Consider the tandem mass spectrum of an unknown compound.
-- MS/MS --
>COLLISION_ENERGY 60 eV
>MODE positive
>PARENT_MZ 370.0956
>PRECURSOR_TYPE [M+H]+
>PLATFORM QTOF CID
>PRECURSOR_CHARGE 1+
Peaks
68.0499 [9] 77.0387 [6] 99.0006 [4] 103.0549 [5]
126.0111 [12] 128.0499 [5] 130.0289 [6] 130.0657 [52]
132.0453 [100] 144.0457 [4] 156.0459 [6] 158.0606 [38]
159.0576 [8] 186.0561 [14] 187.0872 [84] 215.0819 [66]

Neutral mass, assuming [M+H]+: 370.0956 - 1.0073 = 369.0883 Da.
Formula: C19H16ClN3O3, +0.8 ppm, RDBE 13 (one of 126 candidates at 10 ppm).
Proposed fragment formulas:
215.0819 C12H11N2O2+, loss of C7H6ClNO
187.0872 C11H11N2O+, loss of C8H6ClNO2
158.0606 C10H8NO+, loss of C9H9ClN2O2
132.0453 C8H6NO+, loss of C11H11ClN2O2
130.0657 C9H8N+, loss of C10H9ClN2O3
Proposed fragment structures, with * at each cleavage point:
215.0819 *C12CCC(=O)N1c1ccccc1C(=O)N2C
132.0453 *c1ccccc1C(=O)N(*)C
Formula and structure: C19H16ClN3O3; CN1C(=O)c2ccccc2N2C(=O)CCC12C(=O)Nc1ccc(Cl)cc1
